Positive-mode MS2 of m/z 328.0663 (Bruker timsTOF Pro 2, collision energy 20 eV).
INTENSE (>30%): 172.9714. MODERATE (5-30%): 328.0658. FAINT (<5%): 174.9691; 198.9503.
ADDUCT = [M+H]+
NEUTRAL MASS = 327.0582
FORMULA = C13H18BrN3O2
PRECURSOR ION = C13H19BrN3O2+
SMILES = CC1(C)CC(NC(=O)Nc2ccncc2Br)CCO1
